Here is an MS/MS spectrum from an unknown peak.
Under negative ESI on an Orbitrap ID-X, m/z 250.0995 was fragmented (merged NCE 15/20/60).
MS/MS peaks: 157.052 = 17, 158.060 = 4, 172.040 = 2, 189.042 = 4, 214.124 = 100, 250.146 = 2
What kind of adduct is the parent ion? [M+Cl]-
Which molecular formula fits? C14H17NO
Structure, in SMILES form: CCCCCc1cc(=O)c2ccccc2[nH]1
Library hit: 2-Pentyl-1H-quinolin-4-one
